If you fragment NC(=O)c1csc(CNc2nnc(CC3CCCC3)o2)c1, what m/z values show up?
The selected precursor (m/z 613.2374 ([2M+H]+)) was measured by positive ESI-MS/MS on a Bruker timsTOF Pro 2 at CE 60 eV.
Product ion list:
113.006|11 <C5H5OS+>
140.017|100 <C6H6NOS+>
247.090|2 <C13H15N2OS+>
307.122|2 <C14H19N4O2S+>
Collision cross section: 242.3
